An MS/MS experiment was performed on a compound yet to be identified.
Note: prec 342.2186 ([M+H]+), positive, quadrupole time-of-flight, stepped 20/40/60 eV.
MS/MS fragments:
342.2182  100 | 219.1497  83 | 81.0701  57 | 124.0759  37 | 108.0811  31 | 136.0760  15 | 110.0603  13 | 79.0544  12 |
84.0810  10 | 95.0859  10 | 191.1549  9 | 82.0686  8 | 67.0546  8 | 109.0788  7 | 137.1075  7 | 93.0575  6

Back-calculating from [M+H]+, 342.2186 - 1.0073 yields a neutral mass of 341.2113 Da.
28 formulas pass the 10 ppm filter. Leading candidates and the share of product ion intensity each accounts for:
C17H28FN3O3 -0.4 ppm, 95%
C20H27N3O2 +2.9 ppm, 95%
C17H31N3O2S -7.0 ppm, 95%
C13H24FN9O +7.4 ppm, 95%
Result: C20H27N3O2 (+2.9 ppm, RDBE 9). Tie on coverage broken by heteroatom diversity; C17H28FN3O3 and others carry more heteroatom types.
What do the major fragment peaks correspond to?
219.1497 C13H19N2O+, loss of C7H9NO
136.0760 C8H10NO+, loss of C12H18N2O
124.0759 C7H10NO+, loss of C13H18N2O
110.0603 C6H8NO+, loss of C14H20N2O
108.0811 C7H10N+, loss of C13H18N2O2
95.0859 C7H11+, loss of C13H17N3O2
84.0810 C5H10N+, loss of C15H18N2O2; tetrahydropyridinium (piperidine type)
81.0701 C6H9+, loss of C14H19N3O2
79.0544 C6H7+, loss of C14H21N3O2
Hit: 1-{4-[(3-methoxyphenyl)amino]piperidine-1-carbonyl}cyclohexane-1-carbonitrile, C20H27N3O2, COc1cccc(NC2CCN(C(=O)C3(C#N)CCCCC3)CC2)c1
